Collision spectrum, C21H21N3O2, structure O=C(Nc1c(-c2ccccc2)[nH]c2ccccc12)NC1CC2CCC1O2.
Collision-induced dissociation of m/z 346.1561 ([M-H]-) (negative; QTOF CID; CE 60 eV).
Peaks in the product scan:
- Tall (>30%): 102.0341 [C7H4N-]; 207.0921 [C14H11N2-]
- Medium (5-30%): 205.0752 [C14H9N2-]; 206.0849 [C14H10N2-]; 233.0727 [C15H9N2O-]
- Short (<5%): 77.0388 [C6H5-]; 130.0531 [C8H6N2-]; 232.0871 [C15H10N3-]
